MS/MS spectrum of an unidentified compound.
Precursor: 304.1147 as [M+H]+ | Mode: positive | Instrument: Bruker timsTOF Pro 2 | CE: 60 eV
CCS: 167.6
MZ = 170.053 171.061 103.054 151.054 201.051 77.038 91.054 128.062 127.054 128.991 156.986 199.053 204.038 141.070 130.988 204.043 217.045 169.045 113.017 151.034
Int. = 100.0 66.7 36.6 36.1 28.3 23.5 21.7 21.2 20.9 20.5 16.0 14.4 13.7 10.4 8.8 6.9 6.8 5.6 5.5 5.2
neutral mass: 303.1071
precursor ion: C17H16F2NO2+
fragments: 201.051 C13H7F2+; 171.061 C12H8F+; 170.053 C12H7F+; 169.045 C12H6F+; 103.054 C8H7+; 91.054 C7H7+; 77.038 C6H5+
diagnostic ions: 91.054 = benzyl/tropylium; 77.038 = phenyl
formula: C17H15F2NO2
rdbe: 10
groups: amide; benzene ring; aryl fluoride
smiles: O=C(NC1CC1)C(Oc1ccc(F)c(F)c1)c1ccccc1
name: N-cyclopropyl-2-(3,4-difluorophenoxy)-2-phenylacetamide
